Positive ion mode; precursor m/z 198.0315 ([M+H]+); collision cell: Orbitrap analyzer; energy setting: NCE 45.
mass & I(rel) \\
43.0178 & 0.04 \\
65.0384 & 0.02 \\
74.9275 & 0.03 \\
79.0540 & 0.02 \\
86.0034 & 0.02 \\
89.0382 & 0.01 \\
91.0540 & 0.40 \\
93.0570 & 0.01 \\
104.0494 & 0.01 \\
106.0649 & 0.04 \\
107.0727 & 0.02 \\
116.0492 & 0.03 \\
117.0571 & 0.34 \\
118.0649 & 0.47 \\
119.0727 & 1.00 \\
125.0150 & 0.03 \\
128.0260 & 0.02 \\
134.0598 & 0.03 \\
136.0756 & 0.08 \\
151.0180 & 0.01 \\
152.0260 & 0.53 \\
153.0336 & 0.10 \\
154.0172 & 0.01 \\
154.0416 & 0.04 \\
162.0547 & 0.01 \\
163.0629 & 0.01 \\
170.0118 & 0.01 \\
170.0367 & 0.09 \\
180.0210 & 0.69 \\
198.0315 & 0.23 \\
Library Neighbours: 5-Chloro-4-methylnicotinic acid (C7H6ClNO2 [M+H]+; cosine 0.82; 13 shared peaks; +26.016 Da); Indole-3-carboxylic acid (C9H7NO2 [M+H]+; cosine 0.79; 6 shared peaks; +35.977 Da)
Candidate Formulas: C8H8NO3P (+0.2 ppm), C9H8ClNO2 (-0.7 ppm), C5H6F3N3S (+3.9 ppm); 5 CHNOPSFCl formulas within 5 ppm
Formula: C9H8ClNO2
Fragments: 180.0210 C9H7ClNO+; 152.0260 C8H7ClN+; 119.0727 C8H9N+; 118.0649 C8H8N+; 91.0540 C7H7+
Groups: carboxylic acid; aniline nitrogen; benzene ring; aryl chloride
Smiles: O=C(O)c1cc2c(cc1Cl)NCC2
